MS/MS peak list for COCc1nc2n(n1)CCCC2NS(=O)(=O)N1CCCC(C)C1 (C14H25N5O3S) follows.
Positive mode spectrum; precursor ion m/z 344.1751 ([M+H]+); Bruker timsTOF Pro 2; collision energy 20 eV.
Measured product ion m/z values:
strong (>30%): 100.1125 [C6H14N+] 245.0708 [C8H13N4O3S+] 344.1761 [C14H26N5O3S+]
medium (5-30%): 213.0451 [C7H9N4O2S+]
weak (<5%): 98.0972 [C6H12N+] 166.0981 [C8H12N3O+]
Collision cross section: 179.2
